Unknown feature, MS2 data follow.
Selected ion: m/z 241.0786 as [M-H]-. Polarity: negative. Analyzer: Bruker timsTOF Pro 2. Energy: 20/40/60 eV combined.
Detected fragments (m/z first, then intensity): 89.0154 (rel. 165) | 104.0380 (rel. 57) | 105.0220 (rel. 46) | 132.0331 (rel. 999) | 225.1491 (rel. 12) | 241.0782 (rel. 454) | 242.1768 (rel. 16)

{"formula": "C14H11FN2O", "smiles": "Cc1ccn(Cc2cccc(F)c2)c(=O)c1C#N", "name": "1-[(3-fluorophenyl)methyl]-4-methyl-2-oxo-1,2-dihydropyridine-3-carbonitrile"}
